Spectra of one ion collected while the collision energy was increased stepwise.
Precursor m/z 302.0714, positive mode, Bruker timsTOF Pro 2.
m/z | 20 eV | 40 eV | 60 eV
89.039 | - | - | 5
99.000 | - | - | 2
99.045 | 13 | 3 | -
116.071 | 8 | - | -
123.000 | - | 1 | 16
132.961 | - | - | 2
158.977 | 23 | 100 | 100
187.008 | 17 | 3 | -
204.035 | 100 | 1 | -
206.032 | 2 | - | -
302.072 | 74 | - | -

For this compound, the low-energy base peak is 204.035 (C9H12Cl2N+) and the high-energy base peak is 158.977 (C7H5Cl2+).
Adduct	[M+H]+
Formula	C14H17Cl2NO2
Smiles	C(c1c(Cl)cccc1Cl)C(C)NC(=O)C1CCOC1
